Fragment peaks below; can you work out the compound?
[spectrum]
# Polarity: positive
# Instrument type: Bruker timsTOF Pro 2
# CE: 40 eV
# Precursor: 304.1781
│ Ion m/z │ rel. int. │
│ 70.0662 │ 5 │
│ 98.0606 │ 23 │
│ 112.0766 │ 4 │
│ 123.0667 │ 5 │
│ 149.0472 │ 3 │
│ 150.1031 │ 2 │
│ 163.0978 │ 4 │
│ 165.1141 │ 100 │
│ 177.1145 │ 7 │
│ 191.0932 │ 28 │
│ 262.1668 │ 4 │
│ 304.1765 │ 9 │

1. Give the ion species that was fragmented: [M+H]+
2. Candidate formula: C15H21N5O2
3. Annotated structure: c1ncc(NC(=O)C2CCN(C(C)=O)C2)c(N2CCCC2)n1
